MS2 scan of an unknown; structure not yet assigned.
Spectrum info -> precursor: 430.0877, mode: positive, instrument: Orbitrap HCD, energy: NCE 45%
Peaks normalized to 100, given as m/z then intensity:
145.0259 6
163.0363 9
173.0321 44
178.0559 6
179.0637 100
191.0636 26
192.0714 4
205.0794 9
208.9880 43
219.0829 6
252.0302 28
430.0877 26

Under [M+H]+, neutral M equals 430.0877 - 1.0073 = 429.0804 Da.
Elemental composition C18H18F3N3O2S2 (+2.7 ppm, RDBE 10), picked from 130 formulas within 5 ppm.
Peak-by-peak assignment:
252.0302 C9H9F3NO2S+, loss of C9H10N2S
208.9880 C7H4F3O2S+, loss of C11H15N3S
205.0794 C11H13N2S+, loss of C7H6F3NO2S
192.0714 C10H12N2S+, loss of C8H7F3NO2S
191.0636 C10H11N2S+, loss of C8H8F3NO2S
179.0637 C9H11N2S+, loss of C9H8F3NO2S
178.0559 C9H10N2S+, loss of C9H9F3NO2S
145.0259 C7H4F3+, loss of C11H15N3O2S2
Cleaved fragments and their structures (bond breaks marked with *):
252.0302 *CCNS(=O)(=O)c1cccc(C(F)(F)F)c1
208.9880 *S(=O)(=O)c1cccc(C(F)(F)F)c1
205.0794 *CCn1nc(C)c(-c2ccsc2)c1C
192.0714 *Cn1nc(C)c(-c2ccsc2)c1C
Formula C18H18F3N3O2S2 - structure Cc1nn(CCNS(=O)(=O)c2cccc(C(F)(F)F)c2)c(C)c1-c1ccsc1.
